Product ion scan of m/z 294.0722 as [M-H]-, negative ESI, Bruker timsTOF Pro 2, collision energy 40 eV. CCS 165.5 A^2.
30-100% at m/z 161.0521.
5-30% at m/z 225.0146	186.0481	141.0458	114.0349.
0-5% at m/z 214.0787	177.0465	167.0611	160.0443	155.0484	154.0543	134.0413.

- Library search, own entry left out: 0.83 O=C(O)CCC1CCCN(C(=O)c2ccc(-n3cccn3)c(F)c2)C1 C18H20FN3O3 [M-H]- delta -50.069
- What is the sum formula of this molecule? C13H14FN3O2S
- Interpreted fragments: 225.0146 C9H6FN2O2S-, 161.0521 C9H6FN2-, 141.0458 C9H5N2-
- SMILES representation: C1CC1(C)NS(=O)(=O)c1ccc(-n2cccn2)c(F)c1
